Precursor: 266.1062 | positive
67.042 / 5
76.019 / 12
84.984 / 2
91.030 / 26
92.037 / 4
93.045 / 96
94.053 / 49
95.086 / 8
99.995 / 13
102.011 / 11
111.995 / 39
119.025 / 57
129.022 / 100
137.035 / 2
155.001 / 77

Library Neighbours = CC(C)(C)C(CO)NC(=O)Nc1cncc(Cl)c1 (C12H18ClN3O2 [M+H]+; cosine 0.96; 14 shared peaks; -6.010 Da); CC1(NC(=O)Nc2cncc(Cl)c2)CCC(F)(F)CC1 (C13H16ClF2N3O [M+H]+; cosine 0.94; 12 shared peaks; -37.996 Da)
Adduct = [M+H]+
Formula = C13H16ClN3O
Smiles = O=C(Nc1cncc(Cl)c1)NC12CCC(CC1)C2
Instrument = Bruker timsTOF Pro 2
Collision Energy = 60 eV
Ccs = 168.0
